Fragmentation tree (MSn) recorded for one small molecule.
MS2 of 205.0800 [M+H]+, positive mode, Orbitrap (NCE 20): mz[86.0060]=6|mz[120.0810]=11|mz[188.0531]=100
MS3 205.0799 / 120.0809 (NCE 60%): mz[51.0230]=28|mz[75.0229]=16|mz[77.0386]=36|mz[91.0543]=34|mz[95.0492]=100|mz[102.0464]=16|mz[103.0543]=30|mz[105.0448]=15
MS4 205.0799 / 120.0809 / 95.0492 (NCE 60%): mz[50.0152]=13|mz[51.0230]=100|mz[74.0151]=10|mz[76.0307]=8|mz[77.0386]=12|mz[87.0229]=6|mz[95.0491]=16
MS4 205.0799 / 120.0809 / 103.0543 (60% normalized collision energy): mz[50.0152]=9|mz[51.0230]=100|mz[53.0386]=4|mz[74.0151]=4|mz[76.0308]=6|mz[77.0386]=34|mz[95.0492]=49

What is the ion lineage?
C11H13N2S+, minus C3H3NS gives C8H10N+, minus H3N gives C8H7+
formula: C11H12N2S
smiles: NC(Cc1ccccc1)c1nccs1
